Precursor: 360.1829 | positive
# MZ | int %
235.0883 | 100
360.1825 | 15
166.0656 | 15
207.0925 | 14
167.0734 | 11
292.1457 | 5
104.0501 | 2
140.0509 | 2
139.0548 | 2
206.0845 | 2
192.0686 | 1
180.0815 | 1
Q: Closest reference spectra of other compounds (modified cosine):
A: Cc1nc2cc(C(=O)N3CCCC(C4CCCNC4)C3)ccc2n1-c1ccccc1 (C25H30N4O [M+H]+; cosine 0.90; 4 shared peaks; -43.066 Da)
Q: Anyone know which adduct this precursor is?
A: [M+H]+
Q: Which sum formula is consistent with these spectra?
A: C21H21N5O
Q: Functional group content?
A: amide; benzene ring; imidazole; pyrazole
Q: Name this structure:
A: 2-methyl-1-phenyl-N-[3-(1H-pyrazol-1-yl)propyl]-1H-1,3-benzodiazole-5-carboxamide
Q: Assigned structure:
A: Cc1nc2cc(C(=O)NCCCn3cccn3)ccc2n1-c1ccccc1
Q: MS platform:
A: Bruker timsTOF Pro 2
Q: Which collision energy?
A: stepped 20/40/60 eV
Q: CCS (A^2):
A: 192.9
